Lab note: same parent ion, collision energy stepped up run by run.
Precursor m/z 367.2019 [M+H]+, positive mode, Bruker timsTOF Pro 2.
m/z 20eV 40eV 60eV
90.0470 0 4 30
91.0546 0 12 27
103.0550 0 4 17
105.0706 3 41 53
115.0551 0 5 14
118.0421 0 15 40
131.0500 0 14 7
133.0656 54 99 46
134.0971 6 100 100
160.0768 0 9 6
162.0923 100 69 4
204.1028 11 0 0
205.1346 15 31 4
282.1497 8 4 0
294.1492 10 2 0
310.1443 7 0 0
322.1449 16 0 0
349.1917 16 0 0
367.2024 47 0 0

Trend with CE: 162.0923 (C10H12NO+) dominant early, 134.0971 (C9H12N+) dominant late.
fragments: 349.1917 C22H25N2O2+, 322.1449 C20H20NO3+, 205.1346 C12H17N2O+, 204.1028 C12H14NO2+, 162.0923 C10H12NO+, 134.0971 C9H12N+, 133.0656 C9H9O+, 131.0500 C9H7O+
formula: C22H26N2O3
smiles: CCN(Cc1ccc(C(=O)N(C)C)cc1)C(=O)C1OCCc2ccccc21
